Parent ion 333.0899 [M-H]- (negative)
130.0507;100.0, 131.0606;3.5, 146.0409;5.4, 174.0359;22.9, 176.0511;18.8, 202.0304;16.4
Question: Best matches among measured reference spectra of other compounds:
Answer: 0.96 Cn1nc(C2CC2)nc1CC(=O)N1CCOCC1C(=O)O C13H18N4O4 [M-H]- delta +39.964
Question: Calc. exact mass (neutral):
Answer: 334.0965
Question: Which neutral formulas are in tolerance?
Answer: C15H21F2O2PS (+1.1 ppm), C16H15FN2O5 (+2.0 ppm), C12H25F2O2PS2 (-8.9 ppm); 91 CHNOPSFCl formulas within 10 ppm
Question: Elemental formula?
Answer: C16H15FN2O5
Question: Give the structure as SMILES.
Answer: O=C(O)C1COCCN1C(=O)Cc1coc(-c2ccc(F)cc2)n1
Question: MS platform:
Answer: Bruker timsTOF Pro 2
Question: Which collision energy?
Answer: 40 eV
Question: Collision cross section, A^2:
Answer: 182.1
